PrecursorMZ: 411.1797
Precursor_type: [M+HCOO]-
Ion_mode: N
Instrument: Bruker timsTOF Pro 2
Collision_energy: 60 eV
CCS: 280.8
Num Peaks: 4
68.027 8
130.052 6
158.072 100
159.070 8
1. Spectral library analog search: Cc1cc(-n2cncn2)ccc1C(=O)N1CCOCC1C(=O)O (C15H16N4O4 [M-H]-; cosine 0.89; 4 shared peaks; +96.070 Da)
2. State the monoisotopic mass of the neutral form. 366.1804
3. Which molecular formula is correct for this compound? C19H22N6O2
4. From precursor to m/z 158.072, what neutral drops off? C11H15N3O4
5. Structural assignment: O=C(Cc1ccc(-n2cnnc2)cc1)NC1CC(Cn2cccn2)CC1O
